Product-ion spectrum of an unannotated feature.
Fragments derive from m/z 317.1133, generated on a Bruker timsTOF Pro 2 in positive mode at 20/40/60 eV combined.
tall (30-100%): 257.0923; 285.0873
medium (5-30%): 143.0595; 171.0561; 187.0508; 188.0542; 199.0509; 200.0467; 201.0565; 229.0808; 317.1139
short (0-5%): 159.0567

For [M+H]+ the neutral molecule weighs 317.1133 - 1.0073 = 316.1060.
We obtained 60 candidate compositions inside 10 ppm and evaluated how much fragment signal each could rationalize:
C16H16N2O5 +0.3 ppm, 100%
C9H16N8O3S -1.8 ppm, 100%
C9H13FN8O4 +5.2 ppm, 100%
Product-ion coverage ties C16H16N2O5 with C9H16N8O3S; formula assigned as C16H16N2O5 (+0.3 ppm, RDBE 10).
Observed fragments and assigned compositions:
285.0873 C15H13N2O4+, loss of methanol (CH4O)
257.0923 C14H13N2O3+, loss of C2H4O2
199.0509 C11H7N2O2+, loss of C5H10O3
171.0561 C10H7N2O+, loss of C6H10O4
143.0595 C9H7N2+, loss of C7H10O5
Structure: COC(=O)Cn1nc(-c2ccc3c(c2)OCCCO3)ccc1=O (C16H16N2O5).
